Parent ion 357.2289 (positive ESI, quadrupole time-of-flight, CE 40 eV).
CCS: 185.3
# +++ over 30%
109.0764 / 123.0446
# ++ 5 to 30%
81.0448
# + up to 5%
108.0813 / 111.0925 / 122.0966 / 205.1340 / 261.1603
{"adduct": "[M+H]+", "neutral_mass": "356.2212", "precursor_ion": "C20H29N4O2+", "fragments": "123.0446 C7H7O2+; 109.0764 C6H9N2+; 81.0448 C4H5N2+", "formula": "C20H28N4O2", "rdbe": "9", "groups": "amide; secondary amine; piperidine; furan; imidazole", "smiles": "CCn1ccnc1CN(C(=O)c1oc(C)cc1C)C1CC12CCNCC2"}
